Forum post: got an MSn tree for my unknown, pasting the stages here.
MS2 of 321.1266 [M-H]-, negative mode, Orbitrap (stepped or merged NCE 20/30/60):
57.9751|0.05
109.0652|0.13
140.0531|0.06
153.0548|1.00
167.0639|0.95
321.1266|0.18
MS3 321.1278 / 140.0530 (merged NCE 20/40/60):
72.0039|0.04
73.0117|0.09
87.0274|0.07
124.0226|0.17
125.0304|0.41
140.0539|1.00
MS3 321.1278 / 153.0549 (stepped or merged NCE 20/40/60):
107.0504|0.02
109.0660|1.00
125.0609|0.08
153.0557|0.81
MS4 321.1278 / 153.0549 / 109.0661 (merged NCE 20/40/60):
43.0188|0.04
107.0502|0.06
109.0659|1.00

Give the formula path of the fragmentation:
C16H21N2O3S-, minus C9H11NO3 gives C7H10NS-
C16H21N2O3S-, minus C8H12N2S gives C8H9O3-, minus CO2 gives C7H9O-
1. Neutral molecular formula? C16H22N2O3S
2. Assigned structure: C1(C)CCc2nc(NC(=O)C3CCCCC3C(=O)O)sc2C1
